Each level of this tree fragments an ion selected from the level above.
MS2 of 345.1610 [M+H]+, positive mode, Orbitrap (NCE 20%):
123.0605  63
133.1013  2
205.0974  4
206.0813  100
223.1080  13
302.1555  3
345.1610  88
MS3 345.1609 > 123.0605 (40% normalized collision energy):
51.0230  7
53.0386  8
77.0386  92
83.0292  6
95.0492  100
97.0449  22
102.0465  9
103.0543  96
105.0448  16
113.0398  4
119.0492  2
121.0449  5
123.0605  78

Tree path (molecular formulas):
C19H22FN2O3+ -(C11H14N2O3)-> C8H8F+
FORMULA	C19H21FN2O3
NAME	N-[(3-fluoro-4-methylphenyl)methyl]-7,7-dimethyl-4-oxo-4H,5H,6H,7H,8H-furo[3,2-c]azepine-3-carboxamide
SMILES	Cc1ccc(CNC(=O)c2coc3c2C(=O)NCC(C)(C)C3)cc1F
